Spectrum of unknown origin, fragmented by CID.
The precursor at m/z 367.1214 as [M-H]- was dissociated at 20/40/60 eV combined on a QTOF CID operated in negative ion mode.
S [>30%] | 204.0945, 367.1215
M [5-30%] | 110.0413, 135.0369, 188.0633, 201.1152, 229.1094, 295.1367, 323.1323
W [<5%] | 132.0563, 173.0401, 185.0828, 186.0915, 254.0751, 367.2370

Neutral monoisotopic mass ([M-H]-): 367.1214 + 1.0073 = 368.1287 Da
10 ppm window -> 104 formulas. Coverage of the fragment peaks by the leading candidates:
C19H17FN4O3 +0.6 ppm, 100%
C17H19F3N4S +1.2 ppm, 93%
C16H18F2N4O4 -2.5 ppm, 99%
C13H18FN8O2P +3.4 ppm, 93%
C11H24N6O4S2 -3.7 ppm, 92%
C19H17FN4O3 accounts for the largest share of fragment intensity and is selected (+0.6 ppm, RDBE 13).
Peak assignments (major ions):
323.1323 C18H16FN4O-, loss of carbon dioxide (CO2)
295.1367 C17H16FN4-, loss of C2O3
229.1094 C12H13N4O-, loss of C7H3FO2
204.0945 C11H11FN3-, loss of C8H5NO3
188.0633 C10H7FN3-, loss of C9H9NO3
Cleaved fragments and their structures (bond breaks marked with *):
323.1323 *c1ccccc1NC(=O)c1nc(C(C)C)n(-c2cccc(F)c2)n1
204.0945 *c1nc(C(C)C)n(-c2cccc(F)c2)n1
Identified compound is 2-[1-(3-fluorophenyl)-5-(propan-2-yl)-1H-1,2,4-triazole-3-amido]benzoic acid; C19H17FN4O3; CC(C)c1nc(C(=O)Nc2ccccc2C(=O)O)nn1-c1cccc(F)c1
